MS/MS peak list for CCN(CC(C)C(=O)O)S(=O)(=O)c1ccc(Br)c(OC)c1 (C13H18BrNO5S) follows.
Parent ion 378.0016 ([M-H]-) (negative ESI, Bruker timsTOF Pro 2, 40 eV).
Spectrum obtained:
# ABUNDANT (over 30%)
78.919 234.907 291.965
# LESS ABUNDANT (5 to 30%)
186.940
# LOW ABUNDANCE (up to 5%)
105.996 108.013 248.923 263.931 292.977
Collision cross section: 172.9
